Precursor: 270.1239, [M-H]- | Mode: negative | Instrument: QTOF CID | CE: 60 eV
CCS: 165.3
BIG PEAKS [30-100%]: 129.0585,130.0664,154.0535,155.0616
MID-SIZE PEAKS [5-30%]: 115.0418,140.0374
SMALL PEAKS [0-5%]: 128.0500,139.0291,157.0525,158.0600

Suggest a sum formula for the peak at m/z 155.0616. C10H7N2-. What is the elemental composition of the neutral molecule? C15H17N3O2. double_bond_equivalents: 9. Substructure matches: amide, benzene ring, indole, pyrrolidine. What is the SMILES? C1CCN(C(=O)c2cc3cc(C)ccc3[nH]2)C1C(N)=O.
